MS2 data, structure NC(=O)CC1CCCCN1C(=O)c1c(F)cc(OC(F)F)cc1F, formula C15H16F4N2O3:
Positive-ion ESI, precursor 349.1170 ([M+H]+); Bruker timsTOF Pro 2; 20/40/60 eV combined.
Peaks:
peakList <- data.frame(mz_values = c(207.0072, 157.0102, 290.0805, 332.0911),
  intensity_values = c(100, 85, 53, 41),
  assignment = c(NA, NA, "C13H12F4NO2+", "C15H14F4NO3+"))
CCS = 172.4
